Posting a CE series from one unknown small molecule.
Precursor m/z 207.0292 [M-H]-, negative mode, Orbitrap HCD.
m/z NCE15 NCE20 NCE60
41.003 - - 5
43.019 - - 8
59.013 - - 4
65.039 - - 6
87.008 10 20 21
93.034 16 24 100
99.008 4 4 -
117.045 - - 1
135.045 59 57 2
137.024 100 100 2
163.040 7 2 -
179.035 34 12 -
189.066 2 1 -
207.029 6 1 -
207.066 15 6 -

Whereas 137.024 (C7H5O3-) is the most intense fragment under gentle conditions, 93.034 (C6H5O-) prevails under harsh ones.
1. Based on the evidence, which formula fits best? C10H8O5
2. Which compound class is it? Phenoxyacetic acid derivatives
3. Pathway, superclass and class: Shikimates and Phenylpropanoids > Phenolic acids (C6-C1) > Simple phenolic acids
4. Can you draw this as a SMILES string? C=C(Oc1cccc(C(=O)O)c1)C(=O)O
5. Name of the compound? 3-[(1-Carboxyvinyl)oxy]benzoic acid
